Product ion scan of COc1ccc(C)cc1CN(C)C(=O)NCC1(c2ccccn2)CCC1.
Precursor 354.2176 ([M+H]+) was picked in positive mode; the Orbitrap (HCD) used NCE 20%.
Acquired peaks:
{"peakList": {"189.1021": 1.00,"166.1225": 0.93,"135.0802": 0.41,"140.1069": 0.07,"123.0915": 0.06}}
